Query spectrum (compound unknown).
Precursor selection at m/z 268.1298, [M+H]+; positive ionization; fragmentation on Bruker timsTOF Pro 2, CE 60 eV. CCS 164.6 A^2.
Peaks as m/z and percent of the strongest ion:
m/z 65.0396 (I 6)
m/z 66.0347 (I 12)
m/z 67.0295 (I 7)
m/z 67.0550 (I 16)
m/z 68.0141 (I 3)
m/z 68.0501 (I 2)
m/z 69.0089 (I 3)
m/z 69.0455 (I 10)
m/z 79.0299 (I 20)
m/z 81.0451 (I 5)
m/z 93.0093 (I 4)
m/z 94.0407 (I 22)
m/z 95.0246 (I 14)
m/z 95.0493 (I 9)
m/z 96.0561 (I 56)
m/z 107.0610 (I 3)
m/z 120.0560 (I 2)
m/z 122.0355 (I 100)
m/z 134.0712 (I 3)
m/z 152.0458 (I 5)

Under [M+H]+, neutral M equals 268.1298 - 1.0073 = 267.1225 Da.
My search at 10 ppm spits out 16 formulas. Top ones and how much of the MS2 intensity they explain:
C12H17N3O4 +2.3 ppm, 100%
C10H14FN7O -7.0 ppm, 100%
C12H18ClN5 -9.5 ppm, 96%
Rather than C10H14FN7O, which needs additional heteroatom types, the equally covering C12H17N3O4 is selected (+2.3 ppm, RDBE 6).
How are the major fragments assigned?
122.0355 C5H4N3O+, loss of C7H14O3
96.0561 C4H6N3+, loss of C8H12O4
94.0407 C4H4N3+, loss of C8H14O4
79.0299 C4H3N2+, loss of C8H15NO4
67.0550 C5H7+, loss of C7H11N3O4
Solution: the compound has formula C12H17N3O4 and SMILES COC(C(=O)Nc1ccn(CC(=O)O)n1)C1CCC1.
